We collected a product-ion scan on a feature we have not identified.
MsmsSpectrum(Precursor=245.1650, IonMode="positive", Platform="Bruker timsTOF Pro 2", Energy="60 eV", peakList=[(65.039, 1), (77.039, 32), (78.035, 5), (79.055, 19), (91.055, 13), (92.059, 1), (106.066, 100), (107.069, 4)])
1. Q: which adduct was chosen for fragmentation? [M+H]+
2. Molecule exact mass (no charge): 244.1576
3. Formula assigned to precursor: C15H21N2O+
4. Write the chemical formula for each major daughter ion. 106.066 C7H8N+, 91.055 C7H7+, 79.055 C6H7+, 78.035 C5H4N+, 77.039 C6H5+
5. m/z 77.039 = C6H5+
6. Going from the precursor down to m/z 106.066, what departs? C8H13NO
7. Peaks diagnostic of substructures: 91.055 = benzyl/tropylium; 77.039 = phenyl
8. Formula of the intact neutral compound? C15H20N2O
9. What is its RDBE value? 7
10. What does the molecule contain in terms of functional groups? lactam; tertiary amine; benzene ring
11. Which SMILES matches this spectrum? O=C1CN(CCCC2CC2)Cc2ccccc2N1
